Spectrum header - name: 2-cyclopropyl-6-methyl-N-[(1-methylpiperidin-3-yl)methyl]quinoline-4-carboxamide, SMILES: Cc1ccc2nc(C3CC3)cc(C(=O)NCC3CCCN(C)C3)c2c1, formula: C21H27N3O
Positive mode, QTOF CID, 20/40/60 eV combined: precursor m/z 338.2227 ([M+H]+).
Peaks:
94.066:33[C6H8N+] 95.073:39[C6H9N+] 110.097:978[C7H12N+] 112.113:37[C7H14N+] 115.055:26 142.066:25[C10H8N+] 167.073:227[C12H9N+] 180.081:27[C13H10N+] 181.089:71[C13H11N+] 182.097:366[C13H12N+] 184.112:143[C13H14N+] 210.092:127[C14H12NO+] 239.118:34[C15H15N2O+] 241.134:34[C15H17N2O+] 338.223:999[C21H28N3O+]
CCS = 189.3
